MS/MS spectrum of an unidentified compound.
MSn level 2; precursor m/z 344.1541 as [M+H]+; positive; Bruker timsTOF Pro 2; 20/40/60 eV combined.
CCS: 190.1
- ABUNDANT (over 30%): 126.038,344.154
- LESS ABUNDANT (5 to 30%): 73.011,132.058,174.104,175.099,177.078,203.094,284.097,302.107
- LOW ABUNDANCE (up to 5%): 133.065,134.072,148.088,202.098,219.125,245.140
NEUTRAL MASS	343.1467
PRECURSOR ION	C17H22N5OS+
FORMULA	C17H21N5OS
RDBE	10
SMILES	Cc1cc(C(=O)NC(C)c2ncc(C)s2)c2cnn(C(C)C)c2n1
